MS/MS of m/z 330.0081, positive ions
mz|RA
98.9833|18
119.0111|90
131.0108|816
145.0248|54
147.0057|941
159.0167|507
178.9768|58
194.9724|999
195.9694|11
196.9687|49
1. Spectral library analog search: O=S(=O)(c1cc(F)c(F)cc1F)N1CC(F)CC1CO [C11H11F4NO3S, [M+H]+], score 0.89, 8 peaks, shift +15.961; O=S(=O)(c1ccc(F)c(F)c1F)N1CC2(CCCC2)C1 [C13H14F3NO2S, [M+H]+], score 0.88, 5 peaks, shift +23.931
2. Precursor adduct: [M+H]+
3. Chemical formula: C10H10F3NO4S2
4. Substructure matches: sulfone, sulfonamide, benzene ring, aryl fluoride
5. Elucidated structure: CS(=O)(=O)C1CN(S(=O)(=O)c2ccc(F)c(F)c2F)C1
6. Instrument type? Bruker timsTOF Pro 2
7. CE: 40 eV
8. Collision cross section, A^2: 160.7
